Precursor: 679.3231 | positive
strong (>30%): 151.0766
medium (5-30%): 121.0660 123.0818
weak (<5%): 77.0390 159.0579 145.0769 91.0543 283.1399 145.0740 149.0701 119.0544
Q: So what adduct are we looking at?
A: [2M+H]+
Q: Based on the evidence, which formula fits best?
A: C19H21N3O3
Q: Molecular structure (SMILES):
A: N(C)(Cc1cc(OC)ccc1OC)C(=O)c1nc(C)n2ccccc12
Q: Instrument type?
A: Bruker timsTOF Pro 2
Q: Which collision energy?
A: 60 eV
Q: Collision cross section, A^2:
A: 249.2
